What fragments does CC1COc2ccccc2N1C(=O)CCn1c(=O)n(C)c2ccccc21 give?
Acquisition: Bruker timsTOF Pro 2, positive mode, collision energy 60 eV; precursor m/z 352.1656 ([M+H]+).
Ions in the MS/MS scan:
**intense (over 30%)** 133.0769; 161.0716
**moderate (5 to 30%)** 92.0501; 149.0716
**faint (up to 5%)** 118.0530
CCS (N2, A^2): 184.6
